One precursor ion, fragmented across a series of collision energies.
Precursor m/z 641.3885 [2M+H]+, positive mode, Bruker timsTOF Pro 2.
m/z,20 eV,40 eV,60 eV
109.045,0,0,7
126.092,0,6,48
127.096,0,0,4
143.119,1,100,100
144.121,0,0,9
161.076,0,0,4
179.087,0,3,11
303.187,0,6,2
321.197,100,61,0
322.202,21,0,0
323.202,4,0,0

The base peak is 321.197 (C18H26FN2O2+) when the collision energy is low and 143.119 (C7H15N2O+) when it is high.
Fragments: 321.197 C18H26FN2O2+, 143.119 C7H15N2O+, 126.092 C7H12NO+
Formula: C18H25FN2O2
Smiles: CC(CC(=O)NCC1CC(=O)NC(C)C1)Cc1cccc(F)c1
